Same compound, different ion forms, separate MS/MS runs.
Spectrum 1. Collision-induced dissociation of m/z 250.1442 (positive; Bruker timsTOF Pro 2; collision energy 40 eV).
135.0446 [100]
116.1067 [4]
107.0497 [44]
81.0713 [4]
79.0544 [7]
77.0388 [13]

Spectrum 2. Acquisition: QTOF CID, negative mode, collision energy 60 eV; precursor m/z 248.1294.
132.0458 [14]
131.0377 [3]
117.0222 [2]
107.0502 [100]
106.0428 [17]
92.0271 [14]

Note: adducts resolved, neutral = 249.1369 from 250.1442 as [M+H]+; 249.1367 from 248.1294 as [M-H]-.
FORMULA	C14H19NO3
FRAGMENTS	from the [M-H]- precursor, 132.0458 C8H6NO-; 107.0502 C7H7O-; 106.0428 C7H6O-; 92.0271 C6H4O-
SMILES	Cc1cc(O)ccc1C(=O)NC1CCCC1CO
